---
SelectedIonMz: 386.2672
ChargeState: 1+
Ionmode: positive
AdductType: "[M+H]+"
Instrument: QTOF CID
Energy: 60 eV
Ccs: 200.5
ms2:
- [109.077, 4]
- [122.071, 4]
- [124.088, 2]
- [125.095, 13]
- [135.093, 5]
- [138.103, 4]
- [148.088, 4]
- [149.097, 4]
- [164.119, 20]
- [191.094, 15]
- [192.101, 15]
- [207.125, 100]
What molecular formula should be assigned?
C20H31N7O
What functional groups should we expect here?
urea; piperidine; pyrazole
Assigned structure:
CCn1nccc1C1CCN(C(=O)NC2CCc3nnc(C(C)C)n3C2)CC1
